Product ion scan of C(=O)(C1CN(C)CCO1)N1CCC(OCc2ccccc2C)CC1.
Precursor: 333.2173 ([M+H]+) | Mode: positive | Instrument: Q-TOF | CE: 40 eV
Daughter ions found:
peak_mz: 70.0662 72.0816 77.0393 79.0550 84.0816 100.0764 103.0549 105.0706 128.0712 156.1022 227.1400
int: 51 23 35 33 56 414 29 1000 55 42 26
label: [C4H8N+] [C4H10N+] [C6H5+] [C6H7+] [C5H10N+] [C5H10NO+] [C8H7+] [C8H9+] [C6H10NO2+] [C8H14NO2+] [C11H19N2O3+]
CCS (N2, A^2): 173.7
